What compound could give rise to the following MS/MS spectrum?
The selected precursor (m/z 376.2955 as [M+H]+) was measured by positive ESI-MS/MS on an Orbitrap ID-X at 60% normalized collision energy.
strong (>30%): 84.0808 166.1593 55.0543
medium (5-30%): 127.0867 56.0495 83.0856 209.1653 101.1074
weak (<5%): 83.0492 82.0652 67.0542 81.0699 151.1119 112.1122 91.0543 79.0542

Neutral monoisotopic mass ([M+H]+): 376.2955 - 1.0073 = 375.2882 Da
We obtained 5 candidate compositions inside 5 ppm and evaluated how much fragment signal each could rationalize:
C22H37N3O2 -0.9 ppm, 100%
C15H37N9S -2.8 ppm, 84%
C15H34FN9O +3.2 ppm, 99%
C19H38FN3O3 -4.0 ppm, 93%
Tied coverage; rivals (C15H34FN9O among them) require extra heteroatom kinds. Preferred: C22H37N3O2, -0.9 ppm, RDBE 6.
Interpretation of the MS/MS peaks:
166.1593 C11H20N+, loss of C11H18N2O2
127.0867 C6H11N2O+, loss of C16H27NO
84.0808 C5H10N+, loss of C17H28N2O2; tetrahydropyridinium (piperidine type)
56.0495 C3H6N+, loss of C19H32N2O2
55.0543 C4H7+, loss of C18H31N3O2
Give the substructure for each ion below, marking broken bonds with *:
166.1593 *C1CCN(C2CCCCC2)CC1
127.0867 *C(=O)NC1CCN(*)CC1
84.0808 *C1CCN(*)CC1
With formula C22H37N3O2, the structure that explains the spectrum is O=C(NC1CCN(C2CCCCC2)CC1)NC1C2CCOC2C12CCCC2.
